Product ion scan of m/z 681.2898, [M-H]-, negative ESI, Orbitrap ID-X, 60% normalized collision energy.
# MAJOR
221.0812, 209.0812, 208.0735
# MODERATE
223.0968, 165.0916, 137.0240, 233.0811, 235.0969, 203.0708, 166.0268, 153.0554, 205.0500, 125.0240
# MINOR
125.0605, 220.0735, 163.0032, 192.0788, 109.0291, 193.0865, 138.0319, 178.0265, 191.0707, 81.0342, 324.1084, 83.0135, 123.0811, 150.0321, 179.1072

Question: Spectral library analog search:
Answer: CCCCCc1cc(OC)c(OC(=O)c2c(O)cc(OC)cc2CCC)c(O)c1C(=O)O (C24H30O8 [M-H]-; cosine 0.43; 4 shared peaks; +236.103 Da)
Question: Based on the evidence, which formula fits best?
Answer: C37H46O12
Question: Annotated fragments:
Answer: 221.0812 C12H13O4-, 209.0812 C11H13O4-, 208.0735 C11H12O4-
Question: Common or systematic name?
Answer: Agrimol B
Question: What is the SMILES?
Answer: CCCC(=O)c1c(O)c(Cc2c(O)c(Cc3c(O)c(C)c(OC)c(C(=O)CCC)c3O)c(O)c(C(=O)C(C)CC)c2O)c(O)c(C)c1OC
